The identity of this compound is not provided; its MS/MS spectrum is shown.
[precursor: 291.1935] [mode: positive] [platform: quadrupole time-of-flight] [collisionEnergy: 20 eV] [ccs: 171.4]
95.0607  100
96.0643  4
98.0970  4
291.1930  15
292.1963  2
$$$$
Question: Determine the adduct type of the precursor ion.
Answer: [M+H]+
Question: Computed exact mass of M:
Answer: 290.1855
Question: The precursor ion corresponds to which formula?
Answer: C14H23N6O+
Question: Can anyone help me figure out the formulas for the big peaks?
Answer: 98.0970 C6H12N+; 95.0607 C5H7N2+
Question: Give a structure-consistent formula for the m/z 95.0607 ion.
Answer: C5H7N2+
Question: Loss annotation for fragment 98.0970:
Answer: C8H11N5O
Question: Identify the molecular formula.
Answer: C14H22N6O
Question: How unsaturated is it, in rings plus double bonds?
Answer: 7
Question: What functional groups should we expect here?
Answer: alcohol; secondary amine; pyrazole
Question: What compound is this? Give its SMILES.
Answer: Cn1cc(CNC2CCCCC2n2cc(CO)nn2)cn1
Question: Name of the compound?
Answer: {1-[(1R,2S)-2-{[(1-methyl-1H-pyrazol-4-yl)methyl]amino}cyclohexyl]-1H-1,2,3-triazol-4-yl}methanol
